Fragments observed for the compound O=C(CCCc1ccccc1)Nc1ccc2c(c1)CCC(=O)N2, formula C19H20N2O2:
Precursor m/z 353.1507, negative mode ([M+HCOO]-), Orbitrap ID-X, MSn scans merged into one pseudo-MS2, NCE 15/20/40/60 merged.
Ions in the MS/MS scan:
mzs: [44.998,105.046,133.041,159.056,160.064,161.072,307.145]
intensities: [8,2,9,4,8,100,76]
ann: [null,"C6H5N2-","C7H5N2O-","C9H7N2O-","C9H8N2O-","C9H9N2O-","C19H19N2O2-"]
